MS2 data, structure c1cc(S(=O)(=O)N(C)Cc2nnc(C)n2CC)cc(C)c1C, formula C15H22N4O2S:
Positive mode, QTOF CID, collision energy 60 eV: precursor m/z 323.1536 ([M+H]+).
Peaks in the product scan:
Major | 77.0392 [C6H5+] / 79.0549 / 84.0561 [C3H6N3+] / 103.0547 [C8H7+] / 105.0704 [C8H9+]
Moderate | 96.0561 [C4H6N3+] / 97.0639 / 111.0670 / 112.0880 [C5H10N3+] / 124.0875 [C6H10N3+] / 125.0852
Minor | 98.0716 [C4H8N3+]
Collision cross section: 178.4
